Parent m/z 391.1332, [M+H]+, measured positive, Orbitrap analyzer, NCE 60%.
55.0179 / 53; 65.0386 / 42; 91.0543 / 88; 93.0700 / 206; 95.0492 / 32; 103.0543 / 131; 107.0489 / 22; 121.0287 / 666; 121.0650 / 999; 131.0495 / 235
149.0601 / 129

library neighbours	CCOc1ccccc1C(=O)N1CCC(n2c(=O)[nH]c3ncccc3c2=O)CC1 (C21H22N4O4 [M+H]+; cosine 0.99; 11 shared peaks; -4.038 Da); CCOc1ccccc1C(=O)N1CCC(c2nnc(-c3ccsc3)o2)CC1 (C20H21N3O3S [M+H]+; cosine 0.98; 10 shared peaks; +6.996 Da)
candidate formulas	C13H21F3N2O8 (+2.4 ppm), C19H22N2O5S (+2.5 ppm), C17H24F2N2O2S2 (+3.1 ppm), C9H20F6N6O2S (-3.4 ppm), C15H13F3N10 (-4.5 ppm); 74 CHNOPSFCl formulas within 5 ppm
formula	C19H22N2O5S
precursor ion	C19H23N2O5S+
fragments	131.0495 C9H7O+, 121.0650 C8H9O+, 121.0287 C7H5O2+
groups	amide; methoxy; aniline nitrogen; sulfonamide; benzene ring
smiles	CCOc1ccccc1C(=O)Nc1cc(N2CCCS2(=O)=O)ccc1OC
